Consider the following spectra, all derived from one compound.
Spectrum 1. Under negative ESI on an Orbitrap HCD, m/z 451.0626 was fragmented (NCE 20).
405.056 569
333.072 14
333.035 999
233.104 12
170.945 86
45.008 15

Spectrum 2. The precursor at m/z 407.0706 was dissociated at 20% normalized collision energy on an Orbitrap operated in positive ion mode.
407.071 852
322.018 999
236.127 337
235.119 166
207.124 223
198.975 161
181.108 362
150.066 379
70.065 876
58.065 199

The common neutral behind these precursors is 406.0644 from 451.0626 as [M+HCOO]-, 406.0633 from 407.0706 as [M+H]+.
Molecular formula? C17H19BrN4O3. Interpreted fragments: from the [M+H]+ precursor, 322.018 C13H13BrN3O2+, 207.124 C10H15N4O+, 181.108 C8H13N4O+, 150.066 C7H8N3O+, 70.065 C4H8N+. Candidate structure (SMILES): CC(Oc1ccc(Br)cc1)C(=O)Nc1cnn(CC(=O)NC2CC2)c1.
